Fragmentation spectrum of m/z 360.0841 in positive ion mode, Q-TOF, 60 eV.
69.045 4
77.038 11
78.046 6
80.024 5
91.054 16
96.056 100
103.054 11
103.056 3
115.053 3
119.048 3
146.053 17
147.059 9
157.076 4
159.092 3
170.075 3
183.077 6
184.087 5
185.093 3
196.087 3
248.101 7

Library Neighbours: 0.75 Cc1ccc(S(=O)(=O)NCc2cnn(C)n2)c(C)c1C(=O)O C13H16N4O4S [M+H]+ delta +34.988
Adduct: [M+H]+
Formula: C14H15F2N3O4S
Name: 5-{[1-(2,2-difluoroethyl)-1H-pyrazol-3-yl]sulfamoyl}-2-ethylbenzoic acid
Smiles: CCc1ccc(S(=O)(=O)Nc2ccn(CC(F)F)n2)cc1C(=O)O
